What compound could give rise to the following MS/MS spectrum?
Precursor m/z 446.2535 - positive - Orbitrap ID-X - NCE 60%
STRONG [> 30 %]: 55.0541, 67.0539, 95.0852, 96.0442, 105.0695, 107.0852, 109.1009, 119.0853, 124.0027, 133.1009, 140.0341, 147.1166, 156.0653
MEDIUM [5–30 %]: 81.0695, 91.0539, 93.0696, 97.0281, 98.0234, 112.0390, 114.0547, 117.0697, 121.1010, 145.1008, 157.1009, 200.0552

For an [M+H]+ ion, the uncharged species has mass 446.2535 - 1.0073 = 445.2462 Da.
We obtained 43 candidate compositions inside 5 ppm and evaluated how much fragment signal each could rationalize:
C25H35NO6 -0.5 ppm, 100%
C19H36N5O5P +1.8 ppm, 100%
C18H35N7O4S -2.0 ppm, 100%
C18H32FN7O5 +3.0 ppm, 100%
Tied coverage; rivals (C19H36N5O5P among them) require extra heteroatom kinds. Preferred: C25H35NO6, -0.5 ppm, RDBE 9.
Product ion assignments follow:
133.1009 C10H13+, loss of C15H23NO6
124.0027 C5H2NO3+, loss of C20H34O3
119.0853 C9H11+, loss of C16H25NO6
109.1009 C8H13+, loss of C17H23NO6
107.0852 C8H11+, loss of C17H25NO6
95.0852 C7H11+, loss of C18H25NO6
67.0539 C5H7+, loss of C20H29NO6
Fragment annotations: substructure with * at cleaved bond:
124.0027 *C(O)=C1C(=O)NC(*)C1=O
109.1009 *C1CC(C)CC(C)C1*
95.0852 *C=CC(*)C(C)=CC
67.0539 *C(*)C(C)=CC
It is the C25H35NO6 compound drawn as CC=C(C)C1C=CC2CC(C)CC(C)C2C1C(O)=C1C(=O)NC(CC(C)(O)C(=O)O)C1=O.
How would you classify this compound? Sesquiterpenoids
From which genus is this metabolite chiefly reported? Chaetomium
